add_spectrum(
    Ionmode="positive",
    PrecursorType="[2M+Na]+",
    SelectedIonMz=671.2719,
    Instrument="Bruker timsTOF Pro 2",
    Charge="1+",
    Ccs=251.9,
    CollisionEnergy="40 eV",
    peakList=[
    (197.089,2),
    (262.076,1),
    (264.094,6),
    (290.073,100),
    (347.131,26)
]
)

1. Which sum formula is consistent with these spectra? C12H19F3N4O3
2. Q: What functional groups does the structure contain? amide; imide; tertiary amine; urea; trifluoromethyl
3. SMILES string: CN(C)C(=O)CN(CC(=O)NC(=O)NC1CC1)CC(F)(F)F
